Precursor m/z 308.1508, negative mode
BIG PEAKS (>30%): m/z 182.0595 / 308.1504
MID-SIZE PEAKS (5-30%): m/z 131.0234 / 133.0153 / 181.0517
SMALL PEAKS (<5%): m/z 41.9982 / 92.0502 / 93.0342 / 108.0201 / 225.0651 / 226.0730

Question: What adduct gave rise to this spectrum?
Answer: [M-H]-
Question: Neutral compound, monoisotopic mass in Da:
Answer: 309.1590
Question: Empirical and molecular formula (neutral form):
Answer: C17H19N5O
Question: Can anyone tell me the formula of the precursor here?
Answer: C17H18N5O-
Question: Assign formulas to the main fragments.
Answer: 182.0595 C10H6N4-; 181.0517 C10H5N4-; 131.0234 C5HN5-
Question: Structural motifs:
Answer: benzene ring, imidazole, pyrimidine
Question: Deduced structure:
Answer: c1ccc(Oc2nc(NC3CCCCC3)c3[nH]cnc3n2)cc1
Question: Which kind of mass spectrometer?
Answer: Orbitrap ID-X
Question: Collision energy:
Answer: merged NCE 20/45/60
